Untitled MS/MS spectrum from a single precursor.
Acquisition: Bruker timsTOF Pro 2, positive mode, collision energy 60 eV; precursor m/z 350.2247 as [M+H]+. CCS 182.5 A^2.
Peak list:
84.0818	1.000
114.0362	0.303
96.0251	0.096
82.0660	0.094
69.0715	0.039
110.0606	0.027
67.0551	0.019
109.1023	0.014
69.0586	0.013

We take [M+H]+, so the intact neutral weighs 350.2247 - 1.0073 = 349.2174 Da.
Accurate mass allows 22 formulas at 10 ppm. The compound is C19H28FN3O2 (+2.5 ppm, 7 rings plus double bonds).
Main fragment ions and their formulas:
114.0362 C5H5FNO+, loss of C14H24N2O
96.0251 C5H3FN+, loss of C14H26N2O2
84.0818 C5H10N+, loss of C14H19FN2O2; tetrahydropyridinium (piperidine type)
82.0660 C5H8N+, loss of C14H21FN2O2
69.0715 C5H9+, loss of C14H20FN3O2
Substructure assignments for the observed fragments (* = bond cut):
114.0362 *Oc1ncccc1F
96.0251 *c1ncccc1F
84.0818 *C1CCN(*)CC1
82.0660 *C1CCN(*)CC1
These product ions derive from c1(OC2CCN(C(=O)NCC3CCCC(C)C3)CC2)ncccc1F, molecular formula C19H28FN3O2.
